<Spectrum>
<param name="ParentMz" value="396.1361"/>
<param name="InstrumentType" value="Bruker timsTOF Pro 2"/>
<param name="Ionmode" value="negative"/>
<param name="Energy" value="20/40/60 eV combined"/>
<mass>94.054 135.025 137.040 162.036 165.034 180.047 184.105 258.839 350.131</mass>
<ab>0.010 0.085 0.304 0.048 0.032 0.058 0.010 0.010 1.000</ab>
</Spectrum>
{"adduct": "[M+HCOO]-", "formula": "C20H18FN3O2", "name": "N-[(1-benzyl-1H-pyrazol-4-yl)methyl]-5-fluoro-2,3-dihydro-1-benzofuran-2-carboxamide", "smiles": "O=C(NCc1cnn(Cc2ccccc2)c1)C1Cc2cc(F)ccc2O1"}
